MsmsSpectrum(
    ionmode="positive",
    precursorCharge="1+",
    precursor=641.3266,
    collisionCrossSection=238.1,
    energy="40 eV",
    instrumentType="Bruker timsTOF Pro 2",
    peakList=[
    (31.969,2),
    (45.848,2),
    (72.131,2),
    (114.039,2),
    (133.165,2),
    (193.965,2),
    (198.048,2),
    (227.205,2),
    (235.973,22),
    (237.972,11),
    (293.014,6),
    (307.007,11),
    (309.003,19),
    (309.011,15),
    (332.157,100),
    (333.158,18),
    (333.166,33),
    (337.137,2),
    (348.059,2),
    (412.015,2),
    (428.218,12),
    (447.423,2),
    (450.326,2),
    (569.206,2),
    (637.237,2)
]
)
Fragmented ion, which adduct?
[2M+Na]+
Elemental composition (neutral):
C15H23N3O4
Propose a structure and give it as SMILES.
COCc1nc(C2COCCN2C(=O)C2CC(C)(C)C2)no1
